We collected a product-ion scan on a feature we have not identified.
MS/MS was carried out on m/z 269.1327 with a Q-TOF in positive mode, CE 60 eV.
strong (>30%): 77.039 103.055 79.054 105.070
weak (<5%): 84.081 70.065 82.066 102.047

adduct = [M+H]+
formula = C13H20N2O2S
smiles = Cc1ccc(S(=O)(=O)N2CCCC2CN)c(C)c1
